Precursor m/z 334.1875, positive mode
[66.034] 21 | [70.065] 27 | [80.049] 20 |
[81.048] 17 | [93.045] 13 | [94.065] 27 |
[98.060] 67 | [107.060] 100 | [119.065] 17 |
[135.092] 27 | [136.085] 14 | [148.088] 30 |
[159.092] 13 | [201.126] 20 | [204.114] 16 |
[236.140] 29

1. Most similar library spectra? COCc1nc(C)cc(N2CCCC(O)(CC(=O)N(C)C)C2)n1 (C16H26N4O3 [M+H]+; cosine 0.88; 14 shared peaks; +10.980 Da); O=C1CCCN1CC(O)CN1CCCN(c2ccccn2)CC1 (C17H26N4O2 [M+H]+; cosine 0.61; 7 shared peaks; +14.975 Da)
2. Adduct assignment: [M+H]+
3. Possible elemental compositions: C16H23N5O3 (+0.4 ppm), C11H24ClN9O (+3.0 ppm), C16H23F4N3 (-7.8 ppm); 22 CHNOPSFCl formulas within 10 ppm
4. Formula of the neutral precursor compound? C16H23N5O3
5. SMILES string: COCc1nc(C)cc(N2CCCC(O)(Cc3nc(C)no3)C2)n1
6. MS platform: Bruker timsTOF Pro 2
7. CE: 60 eV
8. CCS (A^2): 181.1
